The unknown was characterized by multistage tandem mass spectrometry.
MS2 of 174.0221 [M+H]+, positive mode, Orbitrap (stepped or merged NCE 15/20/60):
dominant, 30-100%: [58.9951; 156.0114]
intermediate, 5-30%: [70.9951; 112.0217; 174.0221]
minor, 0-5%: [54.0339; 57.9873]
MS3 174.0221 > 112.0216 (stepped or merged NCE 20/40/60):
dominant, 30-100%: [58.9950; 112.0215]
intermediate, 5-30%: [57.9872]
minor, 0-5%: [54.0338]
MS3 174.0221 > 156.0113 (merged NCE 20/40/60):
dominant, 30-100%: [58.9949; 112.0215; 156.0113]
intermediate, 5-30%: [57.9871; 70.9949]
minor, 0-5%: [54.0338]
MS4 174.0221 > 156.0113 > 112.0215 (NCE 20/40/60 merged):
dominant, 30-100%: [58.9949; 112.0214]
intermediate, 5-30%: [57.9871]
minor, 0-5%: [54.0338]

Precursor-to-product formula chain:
C6H8NO3S+ -(CH2O3)-> C5H6NS+
C6H8NO3S+ -(H2O)-> C6H6NO2S+ -(CO2)-> C5H6NS+
{"formula": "C6H7NO3S", "name": "2-(1-hydroxyethyl)-1,3-thiazole-5-carboxylic acid", "smiles": "CC(O)c1ncc(C(=O)O)s1"}
